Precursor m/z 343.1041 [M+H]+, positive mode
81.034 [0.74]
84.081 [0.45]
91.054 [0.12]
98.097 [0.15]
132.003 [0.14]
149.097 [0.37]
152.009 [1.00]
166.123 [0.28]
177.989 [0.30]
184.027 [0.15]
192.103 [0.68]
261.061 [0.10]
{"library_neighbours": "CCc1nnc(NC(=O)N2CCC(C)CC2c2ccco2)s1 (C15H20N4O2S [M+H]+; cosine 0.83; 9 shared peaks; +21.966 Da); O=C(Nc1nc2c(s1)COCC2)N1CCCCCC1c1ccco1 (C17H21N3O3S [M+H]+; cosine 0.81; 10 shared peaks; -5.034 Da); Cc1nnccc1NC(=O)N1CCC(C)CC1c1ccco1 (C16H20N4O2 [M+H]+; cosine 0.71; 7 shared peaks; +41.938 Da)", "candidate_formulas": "C14H16F2N4O2S (+1.8 ppm), C16H23ClN2S2 (-6.7 ppm), C11H18Cl2F2N6 (+8.8 ppm); 91 CHNOPSFCl formulas within 10 ppm", "formula": "C14H16F2N4O2S", "fragments": "261.061 C9H11F2N4OS+, 192.103 C11H14NO2+, 177.989 C4H2F2N3OS+, 152.009 C3H4F2N3S+, 98.097 C6H12N+, 91.054 C7H7+, 84.081 C5H10N+, 81.034 C5H5O+", "smiles": "CC1CCN(C(=O)Nc2nnc(C(F)F)s2)C(c2ccco2)C1", "name": "N-[5-(difluoromethyl)-1,3,4-thiadiazol-2-yl]-2-(furan-2-yl)-4-methylpiperidine-1-carboxamide", "instrument": "Bruker timsTOF Pro 2", "collision_energy": "20/40/60 eV combined", "ccs": "171.9"}
